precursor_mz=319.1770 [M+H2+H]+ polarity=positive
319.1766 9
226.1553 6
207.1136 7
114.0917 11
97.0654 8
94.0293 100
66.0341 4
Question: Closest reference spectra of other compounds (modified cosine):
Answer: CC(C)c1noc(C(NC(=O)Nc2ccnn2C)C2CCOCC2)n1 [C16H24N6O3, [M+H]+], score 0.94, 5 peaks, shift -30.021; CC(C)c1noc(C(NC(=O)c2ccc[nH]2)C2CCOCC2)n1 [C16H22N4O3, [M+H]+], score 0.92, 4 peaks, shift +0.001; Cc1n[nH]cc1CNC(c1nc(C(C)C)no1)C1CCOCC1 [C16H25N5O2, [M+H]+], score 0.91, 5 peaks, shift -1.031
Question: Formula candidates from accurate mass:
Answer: C16H20N4O3 (+1.7 ppm), C16H28O2S2 (+3.2 ppm), C10H22F2N4O5 (-5.5 ppm), C14H17FN8 (-6.2 ppm), C11H18F2N8O (-9.8 ppm); 36 CHNOPSFCl formulas within 10 ppm
Question: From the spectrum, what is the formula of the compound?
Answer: C16H20N4O3
Question: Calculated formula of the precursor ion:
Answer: C16H23N4O3+
Question: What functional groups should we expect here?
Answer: amide, pyridine, pyrazole
Question: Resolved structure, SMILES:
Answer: CCn1cc(C2OCCC2CNC(=O)c2cccnc2O)cn1
Question: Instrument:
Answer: Bruker timsTOF Pro 2
Question: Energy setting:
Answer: stepped 20/40/60 eV
Question: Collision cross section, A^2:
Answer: 176.1
